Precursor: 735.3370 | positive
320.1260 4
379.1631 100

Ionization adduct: [2M+Na]+. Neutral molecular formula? C20H24N2O4. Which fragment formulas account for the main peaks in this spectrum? 379.1631 C20H24N2NaO4+; 320.1260 C18H19NNaO3+. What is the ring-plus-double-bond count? 10. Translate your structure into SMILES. COc1ccc2cccc(CC(=O)N3CCCC(O)(CC(N)=O)C3)c2c1. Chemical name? 2-{3-hydroxy-1-[2-(7-methoxynaphthalen-1-yl)acetyl]piperidin-3-yl}acetamide. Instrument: Bruker timsTOF Pro 2. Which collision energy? 20/40/60 eV combined. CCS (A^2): 246.6.
